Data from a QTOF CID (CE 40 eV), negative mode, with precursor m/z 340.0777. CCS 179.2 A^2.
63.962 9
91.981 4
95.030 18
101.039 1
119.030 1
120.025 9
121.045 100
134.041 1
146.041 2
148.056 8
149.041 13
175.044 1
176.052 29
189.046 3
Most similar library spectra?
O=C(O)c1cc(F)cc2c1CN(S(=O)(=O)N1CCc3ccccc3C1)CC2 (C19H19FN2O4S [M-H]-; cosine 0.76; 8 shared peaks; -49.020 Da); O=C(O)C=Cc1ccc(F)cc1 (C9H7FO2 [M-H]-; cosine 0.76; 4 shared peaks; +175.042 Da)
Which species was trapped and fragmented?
[M-H]-
Candidate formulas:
C14H16FN3O4S (+1.2 ppm), C12H18F2NO6P (+2.9 ppm), C14H11N7O4 (-6.7 ppm), C16H14F3NO4 (-7.4 ppm); 83 CHNOPSFCl formulas within 10 ppm
What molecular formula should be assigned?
C14H16FN3O4S
Product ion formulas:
176.052 C10H7FNO-; 148.056 C9H7FN-; 95.030 C6H4F-; 91.981 CH2NO2S-; 63.962 O2S-
Structure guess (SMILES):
CN(C)C(=O)CNS(=O)(=O)Cc1cc(-c2ccc(F)cc2)no1
